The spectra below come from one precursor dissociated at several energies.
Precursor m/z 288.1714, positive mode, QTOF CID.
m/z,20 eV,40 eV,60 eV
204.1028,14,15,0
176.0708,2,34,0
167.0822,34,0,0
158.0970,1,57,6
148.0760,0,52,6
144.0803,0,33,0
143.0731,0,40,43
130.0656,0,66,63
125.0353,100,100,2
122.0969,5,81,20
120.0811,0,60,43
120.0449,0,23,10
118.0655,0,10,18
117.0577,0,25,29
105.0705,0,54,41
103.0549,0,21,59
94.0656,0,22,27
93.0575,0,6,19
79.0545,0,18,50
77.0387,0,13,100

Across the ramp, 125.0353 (C5H5N2O2+) is the base peak at the low end and 77.0387 (C6H5+) at the high end.
{"adduct": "[M+H]+", "fragments": "167.0822 C8H11N2O2+, 158.0970 C11H12N+, 148.0760 C9H10NO+, 144.0803 C10H10N+, 143.0731 C10H9N+, 130.0656 C9H8N+, 125.0353 C5H5N2O2+, 122.0969 C8H12N+", "formula": "C16H21N3O2", "smiles": "CCc1ccccc1NC(=O)CCc1nc(C(C)C)no1"}
